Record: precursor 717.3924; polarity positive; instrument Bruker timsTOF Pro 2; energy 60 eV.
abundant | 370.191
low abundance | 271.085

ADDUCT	[2M+Na]+
NEUTRAL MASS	347.2009
FORMULA	C19H26FN3O2
GROUPS	amide, urea, benzene ring, aryl fluoride
SMILES	O=C(NCCCC(=O)N1CCc2cc(F)ccc21)NC1CCCCC1
